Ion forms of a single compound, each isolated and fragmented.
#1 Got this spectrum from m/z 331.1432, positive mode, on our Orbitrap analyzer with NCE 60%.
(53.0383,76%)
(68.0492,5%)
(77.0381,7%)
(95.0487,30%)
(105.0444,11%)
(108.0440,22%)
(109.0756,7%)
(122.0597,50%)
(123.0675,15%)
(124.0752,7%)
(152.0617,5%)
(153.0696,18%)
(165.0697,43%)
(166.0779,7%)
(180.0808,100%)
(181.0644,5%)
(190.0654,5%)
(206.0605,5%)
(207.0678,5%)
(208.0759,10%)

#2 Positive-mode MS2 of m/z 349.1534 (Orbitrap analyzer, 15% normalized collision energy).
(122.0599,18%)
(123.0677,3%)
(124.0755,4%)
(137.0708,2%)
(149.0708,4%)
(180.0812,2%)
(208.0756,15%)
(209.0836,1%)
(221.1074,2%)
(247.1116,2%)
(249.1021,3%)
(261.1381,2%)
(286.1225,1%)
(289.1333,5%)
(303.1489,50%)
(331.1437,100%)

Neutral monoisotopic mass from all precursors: 348.1465 from 331.1432 as [M+H-H2O]+, 348.1461 from 349.1534 as [M+H]+.
Q: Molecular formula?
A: C21H20N2O3
Q: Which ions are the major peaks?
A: from the [M+H]+ precursor, 331.1437 C21H19N2O2+, 303.1489 C20H19N2O+, 289.1333 C19H17N2O+, 208.0756 C14H10NO+, 122.0599 C7H8NO+
Q: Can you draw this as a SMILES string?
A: CC(=NNC(=O)C(O)(c1ccccc1)c1ccccc1)c1ccc(C)o1
